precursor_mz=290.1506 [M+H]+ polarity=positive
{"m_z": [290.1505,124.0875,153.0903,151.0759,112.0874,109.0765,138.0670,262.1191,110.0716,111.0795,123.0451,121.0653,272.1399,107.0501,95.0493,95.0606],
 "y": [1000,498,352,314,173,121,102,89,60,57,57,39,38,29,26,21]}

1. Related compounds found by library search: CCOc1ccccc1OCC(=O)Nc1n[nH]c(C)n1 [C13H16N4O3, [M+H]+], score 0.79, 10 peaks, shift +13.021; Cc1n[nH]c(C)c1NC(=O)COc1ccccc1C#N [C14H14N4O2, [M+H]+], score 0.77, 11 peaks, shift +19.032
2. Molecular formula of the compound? C15H19N3O3
3. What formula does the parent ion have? C15H20N3O3+
4. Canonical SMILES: CCOc1ccccc1OCC(=O)Nc1c(C)n[nH]c1C
5. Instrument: Bruker timsTOF Pro 2
6. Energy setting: 20 eV
7. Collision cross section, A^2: 171.3
